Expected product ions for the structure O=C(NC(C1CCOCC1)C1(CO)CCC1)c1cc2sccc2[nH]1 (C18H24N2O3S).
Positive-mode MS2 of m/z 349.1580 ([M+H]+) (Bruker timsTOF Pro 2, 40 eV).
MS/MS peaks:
mass/charge	Int.	Ion
83.049	25	C5H7O+
91.055	17	C7H7+
93.070	29	C7H9+
121.101	26	C9H13+
124.022	35	C6H6NS+
150.001	100	C7H4NOS+
182.154	19	C11H20NO+
200.164	17	C11H22NO2+
